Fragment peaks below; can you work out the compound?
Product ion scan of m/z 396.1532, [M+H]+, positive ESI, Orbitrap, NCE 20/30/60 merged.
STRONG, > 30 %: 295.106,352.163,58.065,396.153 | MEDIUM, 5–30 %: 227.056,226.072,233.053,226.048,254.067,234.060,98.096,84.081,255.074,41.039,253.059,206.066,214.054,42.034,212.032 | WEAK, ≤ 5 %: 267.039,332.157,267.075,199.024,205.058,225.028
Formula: C19H20F3N3O3
Name: Orbifloxacin
Smiles: CC1CN(c2c(F)c(F)c3c(=O)c(C(=O)O)cn(C4CC4)c3c2F)CC(C)N1
